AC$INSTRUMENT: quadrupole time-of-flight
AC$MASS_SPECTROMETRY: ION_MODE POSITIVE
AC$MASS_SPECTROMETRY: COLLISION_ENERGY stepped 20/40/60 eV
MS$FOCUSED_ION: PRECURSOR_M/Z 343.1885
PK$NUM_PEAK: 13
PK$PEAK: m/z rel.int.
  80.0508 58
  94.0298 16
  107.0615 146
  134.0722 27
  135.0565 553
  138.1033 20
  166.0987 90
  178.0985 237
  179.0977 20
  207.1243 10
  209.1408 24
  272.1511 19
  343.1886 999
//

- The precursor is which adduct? [M+H]+
- Assigned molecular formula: C17H22N6O2
- Identity: 4-[4-(2,4-dimethylpyrimidine-5-carbonyl)morpholin-2-yl]-N,N-dimethylpyrimidin-2-amine
- Give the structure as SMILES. c1(C)ncc(C(=O)N2CCOC(c3ccnc(N(C)C)n3)C2)c(C)n1
